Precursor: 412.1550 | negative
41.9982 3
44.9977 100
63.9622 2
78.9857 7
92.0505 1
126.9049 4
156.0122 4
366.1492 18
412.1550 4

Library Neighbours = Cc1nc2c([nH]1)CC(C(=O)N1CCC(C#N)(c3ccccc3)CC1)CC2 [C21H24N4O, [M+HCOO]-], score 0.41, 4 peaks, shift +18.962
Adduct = [M+HCOO]-
Formula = C17H25N3O4S
Diagnostic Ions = 41.9982 = cyanate
Groups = amide; sulfone; pyridine; piperidine
Smiles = CC(C)CNC(=O)C1CCN(C(=O)c2ccc(S(C)(=O)=O)nc2)CC1
Instrument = Orbitrap ID-X, MSn scans merged into one pseudo-MS2
Collision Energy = stepped or merged NCE 15/20/40/60
